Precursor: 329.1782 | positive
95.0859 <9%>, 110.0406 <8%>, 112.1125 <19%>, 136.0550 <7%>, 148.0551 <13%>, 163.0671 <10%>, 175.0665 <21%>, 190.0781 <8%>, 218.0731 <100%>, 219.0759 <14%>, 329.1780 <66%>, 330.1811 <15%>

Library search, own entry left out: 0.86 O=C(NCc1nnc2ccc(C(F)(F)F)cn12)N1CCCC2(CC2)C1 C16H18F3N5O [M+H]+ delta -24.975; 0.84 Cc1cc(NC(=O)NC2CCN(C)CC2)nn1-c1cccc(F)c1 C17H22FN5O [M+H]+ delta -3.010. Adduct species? [M+H]+. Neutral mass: 328.1699. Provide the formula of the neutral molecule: C18H21FN4O. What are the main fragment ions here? 218.0731 C11H9FN3O+; 175.0665 C10H8FN2+; 163.0671 C9H8FN2+; 112.1125 C7H14N+; 95.0859 C7H11+. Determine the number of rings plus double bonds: 10. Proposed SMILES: n1(-c2ccc(F)cc2)ncc(NC(=O)N2CC3CCCC3C2)c1C. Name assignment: (3aR,6aS)-N-[1-(4-fluorophenyl)-5-methyl-1H-pyrazol-4-yl]-octahydrocyclopenta[c]pyrrole-2-carboxamide. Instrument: Bruker timsTOF Pro 2. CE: stepped 20/40/60 eV. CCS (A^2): 185.7.
